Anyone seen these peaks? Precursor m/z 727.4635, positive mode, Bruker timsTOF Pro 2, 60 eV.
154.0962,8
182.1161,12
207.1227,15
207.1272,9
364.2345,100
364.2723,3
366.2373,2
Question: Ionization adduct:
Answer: [2M+H]+
Question: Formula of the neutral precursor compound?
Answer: C18H29N5O3
Question: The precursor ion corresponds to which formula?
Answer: C36H59N10O6+
Question: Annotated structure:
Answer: CN(C)c1nc(CN(C)C2CCN(C(=O)C3CCCOC3)C2)cc(=O)[nH]1
Question: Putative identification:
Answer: 2-(dimethylamino)-6-({methyl[1-(oxane-3-carbonyl)pyrrolidin-3-yl]amino}methyl)-3,4-dihydropyrimidin-4-one
